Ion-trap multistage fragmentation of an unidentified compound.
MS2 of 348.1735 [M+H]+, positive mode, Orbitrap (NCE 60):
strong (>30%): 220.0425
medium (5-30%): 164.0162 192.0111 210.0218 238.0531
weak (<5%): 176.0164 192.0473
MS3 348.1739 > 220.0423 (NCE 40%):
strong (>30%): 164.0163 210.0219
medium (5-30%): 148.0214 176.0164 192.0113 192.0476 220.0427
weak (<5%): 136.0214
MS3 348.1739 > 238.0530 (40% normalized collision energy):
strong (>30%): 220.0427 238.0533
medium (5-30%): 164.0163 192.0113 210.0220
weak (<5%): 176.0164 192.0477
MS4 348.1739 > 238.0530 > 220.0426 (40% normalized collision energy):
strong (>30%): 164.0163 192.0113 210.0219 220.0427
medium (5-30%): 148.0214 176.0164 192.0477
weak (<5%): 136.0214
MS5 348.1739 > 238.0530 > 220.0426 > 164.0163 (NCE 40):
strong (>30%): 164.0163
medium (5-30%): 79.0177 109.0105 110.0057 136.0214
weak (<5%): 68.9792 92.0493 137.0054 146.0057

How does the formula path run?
C18H26N3O2S+ -(C7H16N2)-> C11H10NO2S+
1. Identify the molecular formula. C18H25N3O2S
2. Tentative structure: CCn1ccc2sc(C)c(C(=O)N3CCN(C(C)C)CC3)c2c1=O
3. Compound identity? 5-ETHYL-2-METHYL-3-[4-(PROPAN-2-YL)PIPERAZINE-1-CARBONYL]-4H,5H-THIENO[3,2-C]PYRIDIN-4-ONE
